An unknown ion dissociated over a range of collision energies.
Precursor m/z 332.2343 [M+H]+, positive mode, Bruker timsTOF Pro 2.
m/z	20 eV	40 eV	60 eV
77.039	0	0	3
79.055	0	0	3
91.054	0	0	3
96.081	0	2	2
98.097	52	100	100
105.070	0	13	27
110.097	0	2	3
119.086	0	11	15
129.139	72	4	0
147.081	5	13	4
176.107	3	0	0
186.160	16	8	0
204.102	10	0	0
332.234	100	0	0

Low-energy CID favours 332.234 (C19H30N3O2+), whereas high-energy CID favours 98.097 (C6H12N+).
Assign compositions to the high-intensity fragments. 186.160 C9H20N3O+; 147.081 C10H11O+; 129.139 C7H17N2+; 119.086 C9H11+; 105.070 C8H9+; 98.097 C6H12N+
Best-fit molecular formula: C19H29N3O2
Tentative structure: CNCC1CCN(C(=O)CNC(=O)CCc2ccc(C)cc2)CC1
